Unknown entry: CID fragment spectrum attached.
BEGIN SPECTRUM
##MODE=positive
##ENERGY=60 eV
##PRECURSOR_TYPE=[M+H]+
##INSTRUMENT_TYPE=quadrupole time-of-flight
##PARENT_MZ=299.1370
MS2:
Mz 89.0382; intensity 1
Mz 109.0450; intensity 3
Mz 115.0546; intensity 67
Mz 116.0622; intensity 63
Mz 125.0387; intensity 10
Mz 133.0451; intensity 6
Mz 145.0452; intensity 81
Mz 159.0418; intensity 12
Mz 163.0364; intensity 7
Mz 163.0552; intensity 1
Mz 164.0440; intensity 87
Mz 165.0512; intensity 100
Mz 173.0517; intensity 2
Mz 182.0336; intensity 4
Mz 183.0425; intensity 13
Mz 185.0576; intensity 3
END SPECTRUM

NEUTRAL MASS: 298.1293
PRECURSOR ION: C15H18F3N2O+
FRAGMENTS: 183.0425 C10H6F3+, 165.0512 C10H7F2+, 145.0452 C10H6F+, 116.0622 C9H8+, 115.0546 C9H7+
FORMULA: C15H17F3N2O
SMILES: NC1CCN(C(=O)C2(c3cccc(C(F)(F)F)c3)CC2)C1
NAME: (3R)-1-{1-[3-(trifluoromethyl)phenyl]cyclopropanecarbonyl}pyrrolidin-3-amine
